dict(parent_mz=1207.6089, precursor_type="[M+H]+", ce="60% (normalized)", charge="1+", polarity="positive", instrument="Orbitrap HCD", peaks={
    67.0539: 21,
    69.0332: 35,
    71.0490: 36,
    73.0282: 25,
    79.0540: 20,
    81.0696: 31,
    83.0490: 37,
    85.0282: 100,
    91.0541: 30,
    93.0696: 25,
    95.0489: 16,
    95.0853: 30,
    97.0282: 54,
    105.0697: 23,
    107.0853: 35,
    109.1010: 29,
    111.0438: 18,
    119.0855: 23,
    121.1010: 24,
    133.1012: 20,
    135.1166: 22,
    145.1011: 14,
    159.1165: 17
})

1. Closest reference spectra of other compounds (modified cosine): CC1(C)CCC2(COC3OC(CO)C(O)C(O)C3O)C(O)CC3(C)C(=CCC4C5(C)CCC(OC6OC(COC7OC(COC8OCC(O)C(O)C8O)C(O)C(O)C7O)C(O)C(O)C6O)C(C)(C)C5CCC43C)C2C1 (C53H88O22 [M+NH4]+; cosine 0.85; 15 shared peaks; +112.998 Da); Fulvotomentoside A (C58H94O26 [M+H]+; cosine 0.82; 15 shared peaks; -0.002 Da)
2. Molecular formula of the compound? C58H94O26
3. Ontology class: Prenol lipids / Triterpenoids
4. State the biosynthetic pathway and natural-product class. Terpenoids; Triterpenoids
5. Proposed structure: CC(C)=CC1CC(C)(O)C2C3CCC4C5(C)CCC(OC6OCC(O)C(OC7OC(COC8OC(CO)C(O)C(O)C8O)C(O)C(O)C7OC7OCC(O)C(O)C7O)C6OC6OC(C)C(O)C(O)C6O)C(C)(C)C5CCC4(C)C34COC2(C4)O1
6. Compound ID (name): Jujuboside A
